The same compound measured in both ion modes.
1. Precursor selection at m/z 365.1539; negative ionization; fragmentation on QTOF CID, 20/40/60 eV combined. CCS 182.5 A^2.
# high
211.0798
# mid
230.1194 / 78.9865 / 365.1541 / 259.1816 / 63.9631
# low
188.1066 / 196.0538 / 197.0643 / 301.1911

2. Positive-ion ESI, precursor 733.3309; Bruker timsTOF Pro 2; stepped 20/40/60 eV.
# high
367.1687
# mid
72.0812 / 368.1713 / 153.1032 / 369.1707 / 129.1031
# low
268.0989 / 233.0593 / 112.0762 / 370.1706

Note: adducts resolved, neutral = 366.1612 from 365.1539 as [M-H]-; 366.1618 from 733.3309 as [2M+H]+.
formula: C18H26N2O4S
fragments: from the [2M+H]+ precursor, 367.1687 C18H27N2O4S+, 268.0989 C13H18NO3S+, 153.1032 C8H13N2O+, 129.1031 C6H13N2O+, 72.0812 C4H10N+
smiles: Cc1cc(C)c(C)c(S(=O)(=O)CC(=O)NCC(=O)N2CCCC2)c1C
